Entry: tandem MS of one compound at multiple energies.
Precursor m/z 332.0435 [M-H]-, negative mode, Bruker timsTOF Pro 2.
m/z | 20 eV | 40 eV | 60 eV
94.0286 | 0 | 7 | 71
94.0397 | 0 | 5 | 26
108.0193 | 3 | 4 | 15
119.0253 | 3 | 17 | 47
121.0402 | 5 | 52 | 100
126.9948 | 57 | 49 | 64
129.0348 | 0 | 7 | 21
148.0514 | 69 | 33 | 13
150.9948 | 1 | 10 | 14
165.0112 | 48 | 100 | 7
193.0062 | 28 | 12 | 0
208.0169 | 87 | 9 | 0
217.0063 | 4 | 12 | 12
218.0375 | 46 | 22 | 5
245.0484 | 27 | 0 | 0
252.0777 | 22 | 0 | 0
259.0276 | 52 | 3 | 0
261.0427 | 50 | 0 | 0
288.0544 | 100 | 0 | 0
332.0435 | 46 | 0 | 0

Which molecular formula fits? C15H12ClN3O4. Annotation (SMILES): O=C(O)Cn1ccc(NC(=O)C2=Cc3cc(Cl)ccc3OC2)n1.
